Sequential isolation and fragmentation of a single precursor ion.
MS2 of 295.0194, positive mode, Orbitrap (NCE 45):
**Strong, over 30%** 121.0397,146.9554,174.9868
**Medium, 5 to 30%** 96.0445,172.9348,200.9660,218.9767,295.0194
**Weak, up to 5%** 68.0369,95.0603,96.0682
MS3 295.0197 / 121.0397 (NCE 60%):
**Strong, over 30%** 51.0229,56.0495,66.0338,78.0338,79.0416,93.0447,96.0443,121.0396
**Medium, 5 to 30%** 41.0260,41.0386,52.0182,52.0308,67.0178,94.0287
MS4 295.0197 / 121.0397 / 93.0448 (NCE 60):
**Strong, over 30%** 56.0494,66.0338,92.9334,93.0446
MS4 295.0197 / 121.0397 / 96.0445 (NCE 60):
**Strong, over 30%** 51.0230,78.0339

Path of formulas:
C11H12BrN4O+, minus C5H7BrN2 gives C6H5N2O+, minus CO gives C5H5N2+
adduct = [M+H]+
formula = C11H11BrN4O
smiles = CCn1cc(Br)c(C(=O)Nc2cccnc2)n1
